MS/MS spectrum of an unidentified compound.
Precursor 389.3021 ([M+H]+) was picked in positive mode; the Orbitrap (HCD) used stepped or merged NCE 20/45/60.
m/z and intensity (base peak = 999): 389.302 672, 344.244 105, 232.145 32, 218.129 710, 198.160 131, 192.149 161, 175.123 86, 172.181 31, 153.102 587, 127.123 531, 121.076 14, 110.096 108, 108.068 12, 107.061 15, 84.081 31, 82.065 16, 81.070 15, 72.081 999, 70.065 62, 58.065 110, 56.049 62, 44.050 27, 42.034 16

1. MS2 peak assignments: 218.129 C12H16N3O+, 198.160 C10H20N3O+, 192.149 C11H18N3+, 153.102 C8H13N2O+, 127.123 C7H15N2+, 110.096 C7H12N+, 72.081 C4H10N+, 58.065 C3H8N+
2. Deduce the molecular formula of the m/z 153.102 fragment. C8H13N2O+
3. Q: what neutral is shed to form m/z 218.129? C9H21N3
4. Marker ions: 58.065 = dimethyliminium
5. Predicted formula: C21H36N6O
6. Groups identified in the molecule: tertiary amine, aniline nitrogen, urea, pyridine, piperidine
7. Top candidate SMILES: CN(C)CCN1CCC(NC(=O)NCC2CCN(c3ccncc3)CC2)CC1
